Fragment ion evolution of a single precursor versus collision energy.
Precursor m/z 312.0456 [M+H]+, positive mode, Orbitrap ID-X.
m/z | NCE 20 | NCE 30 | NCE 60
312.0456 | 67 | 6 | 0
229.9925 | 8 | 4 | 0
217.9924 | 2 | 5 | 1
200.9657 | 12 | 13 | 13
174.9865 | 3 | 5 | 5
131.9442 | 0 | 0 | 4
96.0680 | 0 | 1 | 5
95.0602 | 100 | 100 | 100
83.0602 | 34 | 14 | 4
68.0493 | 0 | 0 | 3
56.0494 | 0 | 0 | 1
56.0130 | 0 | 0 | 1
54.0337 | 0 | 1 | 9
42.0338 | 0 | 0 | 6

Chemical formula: C11H14BrN5O
Connectivity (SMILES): Cc1nn(C)c(C(=O)NCc2cnn(C)c2)c1Br
